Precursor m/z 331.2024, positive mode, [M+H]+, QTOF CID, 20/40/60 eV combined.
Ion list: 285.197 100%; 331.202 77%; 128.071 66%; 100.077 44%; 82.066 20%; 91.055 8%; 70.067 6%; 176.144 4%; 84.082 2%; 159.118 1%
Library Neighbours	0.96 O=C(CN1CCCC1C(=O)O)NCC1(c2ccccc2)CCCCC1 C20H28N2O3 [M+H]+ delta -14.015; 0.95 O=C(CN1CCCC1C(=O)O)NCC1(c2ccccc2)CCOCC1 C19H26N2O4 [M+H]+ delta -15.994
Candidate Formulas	C19H26N2O3 (+2.4 ppm), C13H28F2N2O5 (-4.6 ppm), C17H23FN6 (-5.1 ppm), C19H26F4 (-5.9 ppm), C17H25F3N2O (+9.8 ppm); 26 CHNOPSFCl formulas within 10 ppm
Formula	C19H26N2O3
Fragments	285.197 C18H25N2O+, 176.144 C12H18N+, 128.071 C6H10NO2+, 100.077 C5H10NO+, 91.055 C7H7+, 82.066 C5H8N+, 70.067 C4H8N+
Diagnostic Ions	70.067 = pyrrolinium (proline/pyrrolidine immonium)
Smiles	O=C(CN1CCCC1C(=O)O)NCC1(c2ccccc2)CCCC1
